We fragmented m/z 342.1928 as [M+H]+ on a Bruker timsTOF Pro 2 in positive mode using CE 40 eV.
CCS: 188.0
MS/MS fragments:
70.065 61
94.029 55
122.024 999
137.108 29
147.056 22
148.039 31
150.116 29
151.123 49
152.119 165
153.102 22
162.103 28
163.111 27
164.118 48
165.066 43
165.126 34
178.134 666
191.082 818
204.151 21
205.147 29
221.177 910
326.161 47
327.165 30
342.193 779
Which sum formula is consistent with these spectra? C18H23N5O2
Which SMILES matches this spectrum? Cc1cc(N2CCN(C(=O)c3ccc(O)nc3)CC2)nc(C(C)C)n1
